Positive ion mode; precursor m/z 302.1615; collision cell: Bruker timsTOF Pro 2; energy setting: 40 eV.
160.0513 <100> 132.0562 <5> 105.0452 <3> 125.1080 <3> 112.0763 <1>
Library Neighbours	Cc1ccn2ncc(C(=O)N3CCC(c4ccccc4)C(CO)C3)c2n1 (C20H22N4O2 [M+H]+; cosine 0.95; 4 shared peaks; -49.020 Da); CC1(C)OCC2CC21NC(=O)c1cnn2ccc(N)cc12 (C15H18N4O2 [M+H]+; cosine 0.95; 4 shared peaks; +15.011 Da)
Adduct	[M+H]+
Formula	C15H19N5O2
Smiles	n1cc(C(=O)N(C)CCN2CCCC2=O)c2nc(C)ccn12
